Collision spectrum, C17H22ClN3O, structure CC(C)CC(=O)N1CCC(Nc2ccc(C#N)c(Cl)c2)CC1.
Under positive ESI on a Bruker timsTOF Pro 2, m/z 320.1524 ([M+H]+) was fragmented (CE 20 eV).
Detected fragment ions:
[320.1529 44]
[236.0953 100]
[168.1389 16]
[85.0657 9]
[84.0816 99]
Ion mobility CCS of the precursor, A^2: 189.0
